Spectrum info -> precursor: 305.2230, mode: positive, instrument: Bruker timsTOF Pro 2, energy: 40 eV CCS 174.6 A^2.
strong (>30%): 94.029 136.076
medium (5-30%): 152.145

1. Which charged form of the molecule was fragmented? [M+H]+
2. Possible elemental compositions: C15H29FN2O3 (-1.6 ppm), C18H28N2O2 (+2.1 ppm), C17H33ClO2 (-3.9 ppm); 9 CHNOPSFCl formulas within 10 ppm
3. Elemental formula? C18H28N2O2
4. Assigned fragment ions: 152.145 C10H18N+, 136.076 C8H10NO+, 94.029 C5H4NO+
5. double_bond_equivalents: 6
6. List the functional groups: amide; alcohol; pyrrolidine
7. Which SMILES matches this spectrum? CC(C)n1cccc1C(=O)N1CCCC1C1CCCCC1O
